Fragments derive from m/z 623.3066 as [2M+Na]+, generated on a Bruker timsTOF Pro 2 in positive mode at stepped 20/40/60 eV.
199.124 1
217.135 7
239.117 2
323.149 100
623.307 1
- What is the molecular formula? C16H20N4O2
- Moieties: amide, pyridine
- Translate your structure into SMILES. Cc1cccc(C(=O)NC2(c3noc(C)n3)CCCCC2)n1
- Identity: 6-methyl-N-[1-(5-methyl-1,2,4-oxadiazol-3-yl)cyclohexyl]pyridine-2-carboxamide
